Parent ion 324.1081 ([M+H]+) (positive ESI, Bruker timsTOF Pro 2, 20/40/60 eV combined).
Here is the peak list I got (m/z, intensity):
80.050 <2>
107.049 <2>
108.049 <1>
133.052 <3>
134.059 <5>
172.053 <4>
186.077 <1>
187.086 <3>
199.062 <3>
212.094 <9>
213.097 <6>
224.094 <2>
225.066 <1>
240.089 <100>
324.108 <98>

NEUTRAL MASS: 323.0994
PRECURSOR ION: C14H13F3N5O+
FRAGMENTS: 240.089 C12H10N5O+, 212.094 C11H10N5+
FORMULA: C14H12F3N5O
RDBE: 10
GROUPS: aniline nitrogen, benzene ring, imidazole, pyrimidine, trifluoromethyl
SMILES: Cn1cnc2c(Nc3cccc(OCC(F)(F)F)c3)ncnc21
